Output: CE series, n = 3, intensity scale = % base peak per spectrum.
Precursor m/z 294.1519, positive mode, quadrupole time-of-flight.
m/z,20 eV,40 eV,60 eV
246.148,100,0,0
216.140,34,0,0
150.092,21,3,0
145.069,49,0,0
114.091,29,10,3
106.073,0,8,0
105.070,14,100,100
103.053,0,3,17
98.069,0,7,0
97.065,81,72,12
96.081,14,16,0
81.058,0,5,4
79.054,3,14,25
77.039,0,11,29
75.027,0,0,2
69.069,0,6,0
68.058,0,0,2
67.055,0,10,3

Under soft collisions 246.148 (C15H20NO2+) leads; under hard collisions 105.070 (C8H9+) leads.
Adduct	[M+H]+
Formula	C16H23NO2S
Smiles	CSC1(CNC(=O)Cc2cccc(C)c2)CCOCC1
